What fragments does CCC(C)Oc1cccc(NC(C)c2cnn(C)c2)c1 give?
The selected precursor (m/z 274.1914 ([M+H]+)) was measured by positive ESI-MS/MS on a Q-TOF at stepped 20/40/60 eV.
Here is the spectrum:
68.0523 0.09; 77.0382 0.20 C6H5+; 83.0598 0.13 C4H7N2+; 83.0858 0.09; 93.0589 0.09 C6H7N+; 109.0771 0.33 C6H9N2+; 110.0595 0.16 C6H8NO+; 117.0565 0.10 C8H7N+; 130.0662 0.11 C9H8N+; 136.0753 0.95 C8H10NO+; 142.0533 0.09; 185.0926 0.09; 192.1379 0.08 C12H18NO+; 218.1303 0.44 C12H16N3O+; 274.1895 1.00
Collision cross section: 170.3
